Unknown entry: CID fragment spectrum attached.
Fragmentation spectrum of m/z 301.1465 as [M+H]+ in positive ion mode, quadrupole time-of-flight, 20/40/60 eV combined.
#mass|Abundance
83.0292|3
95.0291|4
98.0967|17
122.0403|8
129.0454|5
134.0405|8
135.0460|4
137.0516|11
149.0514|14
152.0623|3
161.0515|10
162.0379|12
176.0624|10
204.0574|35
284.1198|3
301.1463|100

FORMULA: C16H17FN4O
SMILES: Nc1c(C(=O)N2CCCC3CC32)cnn1-c1ccccc1F
